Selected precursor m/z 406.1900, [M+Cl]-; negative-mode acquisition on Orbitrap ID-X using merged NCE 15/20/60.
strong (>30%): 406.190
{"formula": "C21H29N3O3"}
